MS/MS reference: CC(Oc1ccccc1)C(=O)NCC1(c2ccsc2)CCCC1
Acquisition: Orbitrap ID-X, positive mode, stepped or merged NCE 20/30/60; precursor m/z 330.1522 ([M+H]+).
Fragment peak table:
93.070 20, 97.010 100,
108.044 15, 121.065 93,
150.091 14, 165.073 34,
166.086 30, 330.153 53
